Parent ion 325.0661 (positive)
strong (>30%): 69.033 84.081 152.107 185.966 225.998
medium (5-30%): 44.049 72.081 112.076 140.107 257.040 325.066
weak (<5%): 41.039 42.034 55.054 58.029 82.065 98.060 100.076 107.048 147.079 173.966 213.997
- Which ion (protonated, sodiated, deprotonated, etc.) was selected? [M+H]+
- Neutral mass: 324.0586
- What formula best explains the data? C13H17BrN4O
- Which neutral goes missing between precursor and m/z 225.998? C5H9NO
- Best-matching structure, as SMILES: CN(CC1CN(c2ncc(Br)cn2)C1)C(=O)C1CC1
- Name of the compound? N-{[1-(5-bromopyrimidin-2-yl)azetidin-3-yl]methyl}-N-methylcyclopropanecarboxamide
- Instrument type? Orbitrap ID-X
- CE: NCE 45
